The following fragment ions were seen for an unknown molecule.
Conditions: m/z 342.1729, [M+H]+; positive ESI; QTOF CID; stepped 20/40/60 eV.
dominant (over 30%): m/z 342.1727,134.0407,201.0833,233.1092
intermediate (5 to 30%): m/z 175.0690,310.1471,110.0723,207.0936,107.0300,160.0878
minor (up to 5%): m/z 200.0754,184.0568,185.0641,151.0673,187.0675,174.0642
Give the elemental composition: C18H20FN5O. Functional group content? methoxy, tertiary amine, nitrile, benzene ring, pyrrolidine, aryl fluoride. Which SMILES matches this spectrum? COC1CC(c2nc(C3CC3)n[nH]2)N(Cc2ccc(F)cc2C#N)C1. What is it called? 2-{[(2S,4R)-2-(3-cyclopropyl-1H-1,2,4-triazol-5-yl)-4-methoxypyrrolidin-1-yl]methyl}-5-fluorobenzonitrile.
